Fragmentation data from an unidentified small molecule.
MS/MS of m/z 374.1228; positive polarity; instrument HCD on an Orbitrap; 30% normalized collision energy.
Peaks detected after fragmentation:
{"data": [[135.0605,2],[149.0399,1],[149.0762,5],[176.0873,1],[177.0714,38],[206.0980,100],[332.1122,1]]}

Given [M+H]+, one obtains M = 374.1228 - 1.0073 = 373.1155 Da.
5 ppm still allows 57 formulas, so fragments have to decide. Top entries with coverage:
C10H16ClF4N9 +0.5 ppm, 100%
C20H18ClF2N3 -0.6 ppm, 100%
C18H14F3N5O +1.3 ppm, 100%
C15H15F4N5O2 -1.8 ppm, 100%
C20H20FNO3S +2.0 ppm, 100%
Equally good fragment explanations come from C20H20FNO3S and C10H16ClF4N9. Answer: C20H20FNO3S, with +2.0 ppm error and RDBE 11.
Interpretation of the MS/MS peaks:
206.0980 C12H13FNO+, loss of C8H8O2S
177.0714 C11H10FO+, loss of C9H11NO2S
149.0762 C10H10F+, loss of C10H11NO3S
Proposed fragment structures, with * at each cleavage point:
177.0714 *C(C(=O)C1CC1)c1ccccc1F
The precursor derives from Prasugrel (C20H20FNO3S), SMILES C(C(=O)C1CC1)(c1ccccc1F)N1CCc2sc(OC(C)=O)cc2C1.
To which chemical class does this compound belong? Organoheterocyclic compounds / Thienopyridines
